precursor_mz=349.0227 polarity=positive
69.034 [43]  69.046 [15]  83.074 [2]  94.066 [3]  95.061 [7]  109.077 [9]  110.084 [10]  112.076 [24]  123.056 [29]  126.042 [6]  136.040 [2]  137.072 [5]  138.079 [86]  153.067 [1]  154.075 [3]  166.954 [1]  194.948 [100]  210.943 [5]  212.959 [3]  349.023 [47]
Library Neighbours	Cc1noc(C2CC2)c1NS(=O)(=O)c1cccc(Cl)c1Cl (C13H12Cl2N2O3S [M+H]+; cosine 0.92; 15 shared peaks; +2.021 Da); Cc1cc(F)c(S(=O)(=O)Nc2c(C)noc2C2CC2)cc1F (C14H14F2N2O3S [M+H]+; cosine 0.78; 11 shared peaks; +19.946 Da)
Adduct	[M+H]+
Formula	C13H11ClF2N2O3S
Fragments	194.948 C6H2ClF2OS+, 138.079 C7H10N2O+, 123.056 C6H7N2O+, 110.084 C6H10N2+, 69.046 C3H5N2+
Smiles	Cc1noc(C2CC2)c1NS(=O)(=O)c1c(Cl)ccc(F)c1F
Instrument	Bruker timsTOF Pro 2
Collision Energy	20 eV
Ccs	168.3
